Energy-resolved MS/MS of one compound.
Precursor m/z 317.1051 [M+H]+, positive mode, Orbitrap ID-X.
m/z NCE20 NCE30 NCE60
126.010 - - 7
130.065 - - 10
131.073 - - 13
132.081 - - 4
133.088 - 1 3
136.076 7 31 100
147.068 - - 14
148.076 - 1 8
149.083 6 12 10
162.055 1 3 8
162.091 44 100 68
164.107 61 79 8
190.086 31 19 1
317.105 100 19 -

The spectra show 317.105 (C17H18ClN2O2+) as the strongest signal at low energy, with 136.076 (C8H10NO+) taking its place at high energy.
1. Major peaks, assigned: 190.086 C11H12NO2+, 164.107 C10H14NO+, 162.091 C10H12NO+, 136.076 C8H10NO+, 131.073 C9H9N+
2. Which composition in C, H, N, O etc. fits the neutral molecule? C17H17ClN2O2
3. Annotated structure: COc1ccc2c(c1)CCCN2C(=O)Nc1ccc(Cl)cc1
